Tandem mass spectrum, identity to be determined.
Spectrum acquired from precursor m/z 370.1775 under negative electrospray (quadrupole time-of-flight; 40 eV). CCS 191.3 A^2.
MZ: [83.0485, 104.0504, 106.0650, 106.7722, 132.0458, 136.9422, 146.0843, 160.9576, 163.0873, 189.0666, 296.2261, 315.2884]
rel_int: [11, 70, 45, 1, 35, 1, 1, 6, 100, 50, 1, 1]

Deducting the [M+HCOO]- adduct from the precursor gives 370.1775 - 44.9982 = 325.1793 Da.
We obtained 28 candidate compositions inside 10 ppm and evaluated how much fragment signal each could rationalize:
C19H23N3O2 +0.8 ppm, 97%
C12H23N9S -1.3 ppm, 97%
C15H19N9 +9.1 ppm, 97%
Fragment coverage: C19H23N3O2 equals C15H19N9. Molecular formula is C19H23N3O2 (+0.8 ppm, RDBE 10).
Main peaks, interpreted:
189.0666 C10H9N2O2-, loss of C10H15NO2
163.0873 C9H11N2O-, loss of C11H13NO3
132.0458 C8H6NO-, loss of C12H18N2O3
106.0650 C7H8N-, loss of C13H16N2O4
104.0504 C7H6N-, loss of C13H18N2O4
Structural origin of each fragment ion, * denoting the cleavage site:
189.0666 *C(=O)NCc1cccc(C(=O)NC)c1
163.0873 *NCc1cccc(C(=O)NC)c1
132.0458 *c1cccc(C(=O)NC)c1
Annotated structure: 3-[({[(4-ethylphenyl)methyl]carbamoyl}amino)methyl]-N-methylbenzamide (C19H23N3O2), CCc1ccc(CNC(=O)NCc2cccc(C(=O)NC)c2)cc1
